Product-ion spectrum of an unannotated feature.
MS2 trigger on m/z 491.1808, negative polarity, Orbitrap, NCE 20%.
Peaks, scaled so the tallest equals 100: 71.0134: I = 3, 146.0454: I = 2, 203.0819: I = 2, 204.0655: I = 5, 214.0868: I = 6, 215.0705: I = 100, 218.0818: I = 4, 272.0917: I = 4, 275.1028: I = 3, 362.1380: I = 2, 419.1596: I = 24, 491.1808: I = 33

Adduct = [M-H]-
Formula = C27H28N2O7
Smiles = Cc1c(OCC(=O)NC(Cc2ccccc2)C(=O)NCCC(=O)O)ccc2c3c(c(=O)oc12)CCC3
Name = EiM07-17364
